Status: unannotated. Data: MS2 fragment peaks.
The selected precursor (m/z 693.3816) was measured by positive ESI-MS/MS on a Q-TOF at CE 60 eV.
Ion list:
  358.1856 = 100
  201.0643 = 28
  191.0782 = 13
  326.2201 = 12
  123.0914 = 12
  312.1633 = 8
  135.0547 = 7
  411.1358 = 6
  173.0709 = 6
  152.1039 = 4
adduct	[2M+Na]+
formula	C16H25N5O3
smiles	Cc1cc(Cn2nnc(C(=O)N(C)C(CO)CC(C)C)c2C)on1
